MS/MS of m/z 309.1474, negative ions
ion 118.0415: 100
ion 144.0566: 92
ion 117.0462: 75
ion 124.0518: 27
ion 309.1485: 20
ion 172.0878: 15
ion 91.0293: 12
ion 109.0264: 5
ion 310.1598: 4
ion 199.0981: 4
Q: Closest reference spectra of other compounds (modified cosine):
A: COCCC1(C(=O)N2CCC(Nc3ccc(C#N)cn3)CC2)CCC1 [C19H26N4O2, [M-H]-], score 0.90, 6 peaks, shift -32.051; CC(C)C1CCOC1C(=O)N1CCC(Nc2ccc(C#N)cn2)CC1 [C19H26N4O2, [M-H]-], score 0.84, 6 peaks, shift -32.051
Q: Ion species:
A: [M-H]-
Q: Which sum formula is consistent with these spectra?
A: C16H18N6O
Q: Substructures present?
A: nitrile, pyridine, piperidine
Q: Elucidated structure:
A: Cn1ccnc(N2CCC(Nc3ccc(C#N)cn3)CC2)c1=O
Q: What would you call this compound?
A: 6-{[1-(4-methyl-3-oxo-3,4-dihydropyrazin-2-yl)piperidin-4-yl]amino}pyridine-3-carbonitrile
Q: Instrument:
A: Bruker timsTOF Pro 2
Q: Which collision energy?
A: 40 eV
Q: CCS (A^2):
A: 181.4
